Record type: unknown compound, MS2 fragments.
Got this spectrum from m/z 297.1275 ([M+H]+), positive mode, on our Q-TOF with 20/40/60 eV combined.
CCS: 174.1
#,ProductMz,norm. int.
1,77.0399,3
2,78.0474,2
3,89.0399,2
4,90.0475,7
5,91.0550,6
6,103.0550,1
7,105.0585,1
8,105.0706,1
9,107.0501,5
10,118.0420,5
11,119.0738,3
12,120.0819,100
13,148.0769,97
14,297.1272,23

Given [M+H]+, one obtains M = 297.1275 - 1.0073 = 296.1202 Da.
32 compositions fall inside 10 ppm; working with C14H20N2O3S (+2.6 ppm; RDBE 6).
Candidate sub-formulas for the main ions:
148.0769 C9H10NO+, loss of C5H11NO2S
120.0819 C8H10N+, loss of C6H11NO3S
119.0738 C8H9N+, loss of C6H12NO3S
118.0420 C8H6O+, loss of C6H15N2O2S
107.0501 C7H7O+, loss of C7H14N2O2S
91.0550 C7H7+, loss of C7H14N2O3S; benzyl/tropylium
90.0475 C7H6+, loss of C7H15N2O3S
77.0399 C6H5+, loss of C8H16N2O3S; phenyl
Each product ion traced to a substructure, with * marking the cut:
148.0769 *Cc1ccc(C(=O)NC)cc1
118.0420 *Cc1ccc(C(*)=O)cc1
107.0501 *C(=O)c1ccc(*)cc1
91.0550 *Cc1ccc(*)cc1
Solution: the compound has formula C14H20N2O3S and SMILES C1CCN(Cc2ccc(C(=O)NC)cc2)CCS1(=O)=O.
